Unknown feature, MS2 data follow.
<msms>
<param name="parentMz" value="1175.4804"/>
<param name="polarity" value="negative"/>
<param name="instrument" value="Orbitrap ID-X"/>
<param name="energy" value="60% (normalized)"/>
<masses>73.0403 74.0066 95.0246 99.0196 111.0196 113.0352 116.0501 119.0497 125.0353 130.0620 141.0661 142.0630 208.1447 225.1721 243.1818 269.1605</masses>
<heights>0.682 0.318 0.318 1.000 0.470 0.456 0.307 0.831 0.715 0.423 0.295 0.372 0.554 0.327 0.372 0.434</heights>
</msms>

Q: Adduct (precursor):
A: [M+HCOO]-
Q: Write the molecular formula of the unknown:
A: C57H70N12O9S2
Q: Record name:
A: Vapreotide
Q: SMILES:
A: CC(C)C1NC(=O)C(CCCCN)NC(=O)C(Cc2c[nH]c3ccccc23)NC(=O)C(Cc2ccc(O)cc2)NC(=O)C(NC(=O)C(N)Cc2ccccc2)CSSCC(C(=O)NC(Cc2c[nH]c3ccccc23)C(N)=O)NC1=O
